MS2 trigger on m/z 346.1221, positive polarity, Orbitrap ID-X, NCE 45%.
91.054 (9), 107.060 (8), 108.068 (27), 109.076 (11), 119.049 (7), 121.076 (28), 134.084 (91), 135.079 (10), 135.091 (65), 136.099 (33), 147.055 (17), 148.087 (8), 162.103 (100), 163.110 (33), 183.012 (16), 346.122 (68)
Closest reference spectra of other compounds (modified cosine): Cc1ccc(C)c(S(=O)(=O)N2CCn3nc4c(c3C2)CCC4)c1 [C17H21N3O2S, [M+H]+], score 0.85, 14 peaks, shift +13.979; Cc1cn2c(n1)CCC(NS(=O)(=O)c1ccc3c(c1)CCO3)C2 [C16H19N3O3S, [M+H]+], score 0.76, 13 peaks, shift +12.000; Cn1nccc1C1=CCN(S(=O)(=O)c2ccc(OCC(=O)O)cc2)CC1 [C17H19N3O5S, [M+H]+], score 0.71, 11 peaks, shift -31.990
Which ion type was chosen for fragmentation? [M+H]+
Candidate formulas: C17H19N3O3S (+0.3 ppm), C15H21F2N3S2 (+0.9 ppm), C10H25ClN5O2PS (-2.0 ppm), C12H20ClN7OS (+2.8 ppm), C14H26ClF2NS2 (-4.4 ppm); 38 CHNOPSFCl formulas within 5 ppm
Formula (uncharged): C17H19N3O3S
Give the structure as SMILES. CC(=O)c1ccc(S(=O)(=O)N2CCn3nc(C4CC4)cc3C2)cc1
